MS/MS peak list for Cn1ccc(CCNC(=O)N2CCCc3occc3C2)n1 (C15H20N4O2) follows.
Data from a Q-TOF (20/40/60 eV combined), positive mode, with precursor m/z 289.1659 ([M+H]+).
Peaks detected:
BIG PEAKS, >30%: 109.077,138.092,152.083
MID-SIZE PEAKS, 5-30%: 95.050,121.066,136.076,164.072,289.167
